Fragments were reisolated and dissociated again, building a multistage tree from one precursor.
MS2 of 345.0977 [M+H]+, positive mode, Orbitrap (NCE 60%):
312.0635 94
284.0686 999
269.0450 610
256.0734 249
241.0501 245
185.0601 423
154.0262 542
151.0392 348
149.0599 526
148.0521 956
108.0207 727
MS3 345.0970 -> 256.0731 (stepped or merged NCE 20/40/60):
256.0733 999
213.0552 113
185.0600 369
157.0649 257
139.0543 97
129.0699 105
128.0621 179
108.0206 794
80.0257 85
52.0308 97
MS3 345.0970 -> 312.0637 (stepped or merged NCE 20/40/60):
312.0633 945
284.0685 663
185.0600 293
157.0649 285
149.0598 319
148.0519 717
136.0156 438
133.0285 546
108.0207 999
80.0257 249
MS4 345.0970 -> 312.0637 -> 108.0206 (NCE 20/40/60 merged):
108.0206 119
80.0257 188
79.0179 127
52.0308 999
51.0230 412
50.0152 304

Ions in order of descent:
C18H17O7+ -(C3H5O3)-> C15H12O4+
C18H17O7+ -(CH5O)-> C17H12O6+ -(C11H8O4)-> C6H4O2+
Suggest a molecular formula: C18H16O7. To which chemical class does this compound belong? Phenylpropanoids and polyketides > Flavonoids > O-methylated flavonoids. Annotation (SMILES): COc1ccc(-c2cc(=O)c3c(O)c(OC)c(OC)cc3o2)cc1O. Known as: Eupatorin. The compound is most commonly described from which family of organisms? Asteraceae.
